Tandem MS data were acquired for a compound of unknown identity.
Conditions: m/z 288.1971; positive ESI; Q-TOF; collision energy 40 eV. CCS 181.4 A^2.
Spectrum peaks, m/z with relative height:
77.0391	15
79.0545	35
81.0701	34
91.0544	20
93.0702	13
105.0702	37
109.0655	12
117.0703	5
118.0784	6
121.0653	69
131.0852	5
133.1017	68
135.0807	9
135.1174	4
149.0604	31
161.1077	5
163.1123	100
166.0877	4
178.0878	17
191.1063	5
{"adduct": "[M+H-H2O]+", "formula": "C18H27NO3", "smiles": "Cc1ccc(C(C)C)cc1OCC(=O)NCCC1(CO)CC1", "name": "N-{2-[1-(hydroxymethyl)cyclopropyl]ethyl}-2-[2-methyl-5-(propan-2-yl)phenoxy]acetamide"}
